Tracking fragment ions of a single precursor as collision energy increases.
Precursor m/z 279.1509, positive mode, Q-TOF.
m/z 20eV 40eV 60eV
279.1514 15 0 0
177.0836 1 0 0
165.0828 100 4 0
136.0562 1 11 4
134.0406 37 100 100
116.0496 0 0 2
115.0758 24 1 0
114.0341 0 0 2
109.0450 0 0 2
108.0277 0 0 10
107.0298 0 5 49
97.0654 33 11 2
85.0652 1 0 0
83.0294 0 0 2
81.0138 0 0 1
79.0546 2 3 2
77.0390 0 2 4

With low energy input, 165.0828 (C9H10FN2+) is the prominent product ion; with high energy input, 134.0406 (C8H5FN+) is.
adduct: [M+H]+
fragments: 165.0828 C9H10FN2+; 136.0562 C8H7FN+; 134.0406 C8H5FN+; 115.0758 C6H11O2+; 107.0298 C7H4F+; 97.0654 C6H9O+
formula: C15H19FN2O2
name: 2-fluoro-5-({[4-(hydroxymethyl)oxan-4-yl](methyl)amino}methyl)benzonitrile
smiles: CN(Cc1ccc(F)c(C#N)c1)C1(CO)CCOCC1
